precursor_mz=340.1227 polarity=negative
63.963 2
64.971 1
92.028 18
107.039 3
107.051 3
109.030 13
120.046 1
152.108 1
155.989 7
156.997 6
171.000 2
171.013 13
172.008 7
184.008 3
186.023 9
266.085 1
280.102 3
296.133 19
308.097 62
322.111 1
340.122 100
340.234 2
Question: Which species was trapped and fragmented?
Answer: [M-H]-
Question: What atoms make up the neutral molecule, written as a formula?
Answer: C16H23NO5S
Question: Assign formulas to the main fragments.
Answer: 308.097 C15H18NO4S-; 296.133 C15H22NO3S-; 186.023 C7H8NO3S-; 172.008 C6H6NO3S-; 171.013 C7H7O3S-; 155.989 C6H4O3S-; 109.030 C6H5O2-; 92.028 C6H4O-
Question: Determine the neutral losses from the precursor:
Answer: CH4O (methanol) to 308.097; CO2 (carbon dioxide) to 296.133
Question: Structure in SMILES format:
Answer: c1(S(=O)(=O)N2CCCCC2CCCC(=O)O)cccc(OC)c1
Question: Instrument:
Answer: Bruker timsTOF Pro 2
Question: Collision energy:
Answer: 20/40/60 eV combined
Question: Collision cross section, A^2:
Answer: 176.5
